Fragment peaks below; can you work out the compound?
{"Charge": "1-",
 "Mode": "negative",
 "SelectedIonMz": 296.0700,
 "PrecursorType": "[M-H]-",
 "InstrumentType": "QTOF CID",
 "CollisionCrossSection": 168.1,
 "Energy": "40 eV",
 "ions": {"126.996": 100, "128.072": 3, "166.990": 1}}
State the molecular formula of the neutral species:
C14H16ClNO4
Substance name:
1-[2-(4-chlorophenoxy)acetyl]-2-methylpyrrolidine-2-carboxylic acid
Give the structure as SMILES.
CC1(C(=O)O)CCCN1C(=O)COc1ccc(Cl)cc1
